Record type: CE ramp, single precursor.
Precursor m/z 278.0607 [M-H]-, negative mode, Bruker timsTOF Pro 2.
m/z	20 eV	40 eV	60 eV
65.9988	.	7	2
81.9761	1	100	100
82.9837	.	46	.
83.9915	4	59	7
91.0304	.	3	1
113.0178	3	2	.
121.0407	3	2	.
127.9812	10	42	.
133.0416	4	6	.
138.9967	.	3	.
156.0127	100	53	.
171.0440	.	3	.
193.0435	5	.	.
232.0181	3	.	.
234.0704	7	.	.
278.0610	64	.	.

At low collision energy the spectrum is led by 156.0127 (C6H6NO2S-); at high energy, 81.9761 (C3NS-) takes over.
fragments	156.0127 C6H6NO2S-, 127.9812 C4H2NO2S-, 83.9915 C3H2NS-, 82.9837 C3HNS-, 81.9761 C3NS-
formula	C12H13N3O3S
smiles	CCOC(=O)c1csc(CNC(=O)c2ccc[nH]2)n1
